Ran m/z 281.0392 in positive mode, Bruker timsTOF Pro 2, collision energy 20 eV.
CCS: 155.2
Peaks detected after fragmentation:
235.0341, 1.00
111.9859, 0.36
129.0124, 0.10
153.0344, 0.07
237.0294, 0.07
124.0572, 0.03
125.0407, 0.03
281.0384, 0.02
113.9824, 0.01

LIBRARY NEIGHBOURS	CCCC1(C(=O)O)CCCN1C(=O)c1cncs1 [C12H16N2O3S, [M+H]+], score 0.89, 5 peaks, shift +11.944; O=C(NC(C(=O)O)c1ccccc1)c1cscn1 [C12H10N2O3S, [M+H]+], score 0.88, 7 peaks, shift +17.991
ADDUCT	[M+H]+
FORMULA	C12H9FN2O3S
FRAGMENTS	235.0341 C11H8FN2OS+; 153.0344 C8H6FO2+; 124.0572 C7H7FN+
SMILES	O=C(NC(C(=O)O)c1ccccc1F)c1cscn1
